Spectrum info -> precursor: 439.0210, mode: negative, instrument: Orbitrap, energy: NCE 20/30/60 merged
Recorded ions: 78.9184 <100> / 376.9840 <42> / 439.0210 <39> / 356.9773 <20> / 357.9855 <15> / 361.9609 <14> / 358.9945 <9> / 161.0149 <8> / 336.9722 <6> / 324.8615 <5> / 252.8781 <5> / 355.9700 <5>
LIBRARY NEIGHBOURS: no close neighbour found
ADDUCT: [M-H]-
FORMULA: C17H15BrF2N4O3
CLASS: Benzenoids > Benzene and substituted derivatives > Benzoic acids and derivatives
NAME: Binimetinib
SMILES: Cn1cnc2c(F)c(Nc3ccc(Br)cc3F)c(C(=O)NOCCO)cc21
